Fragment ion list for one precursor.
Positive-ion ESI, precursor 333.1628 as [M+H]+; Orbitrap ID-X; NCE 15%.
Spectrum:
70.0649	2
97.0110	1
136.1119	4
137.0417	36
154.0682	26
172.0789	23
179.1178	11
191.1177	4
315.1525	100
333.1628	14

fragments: 315.1525 C18H23N2OS+, 191.1177 C11H15N2O+, 179.1178 C10H15N2O+, 172.0789 C8H14NOS+, 154.0682 C8H12NS+, 137.0417 C8H9S+, 136.1119 C9H14N+
formula: C18H24N2O2S
rdbe: 8
smiles: CC(O)(CNC(=O)NCCCc1ccccc1)Cc1ccsc1
